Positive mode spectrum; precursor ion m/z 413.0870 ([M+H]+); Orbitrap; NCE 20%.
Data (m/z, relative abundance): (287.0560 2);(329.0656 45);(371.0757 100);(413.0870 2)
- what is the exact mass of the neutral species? 412.0794
- Which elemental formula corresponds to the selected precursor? C21H17O9+
- Note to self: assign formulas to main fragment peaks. 371.0757 C19H15O8+; 329.0656 C17H13O7+
- Neutral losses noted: C2H2O (ketene) to 371.0757
- Best-fit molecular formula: C21H16O9
- To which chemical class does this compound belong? Phenylpropanoids and polyketides / Flavonoids
- State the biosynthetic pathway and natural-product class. Shikimates and Phenylpropanoids > Flavonoids
- Please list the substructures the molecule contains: ester, phenol, benzene ring
- Write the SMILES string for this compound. CC(=O)Oc1ccc(-c2oc3cc(OC(C)=O)cc(O)c3c(=O)c2OC(C)=O)cc1
- Compound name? 3,7,4'-Tri-O-Acetyl Kaempferol
